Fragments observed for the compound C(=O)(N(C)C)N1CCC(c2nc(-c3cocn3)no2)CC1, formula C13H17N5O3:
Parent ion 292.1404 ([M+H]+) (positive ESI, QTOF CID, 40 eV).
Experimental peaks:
67.055 397
72.045 999
82.066 168
110.035 171
110.061 591
121.077 202
122.036 317
136.015 697
